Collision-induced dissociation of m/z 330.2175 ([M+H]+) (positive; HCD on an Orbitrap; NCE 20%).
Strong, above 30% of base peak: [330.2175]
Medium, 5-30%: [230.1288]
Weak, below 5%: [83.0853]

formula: C19H27N3O2
smiles: CC(C)CC1COC(c2cccc(C3=NC(CC(C)C)CO3)n2)=N1
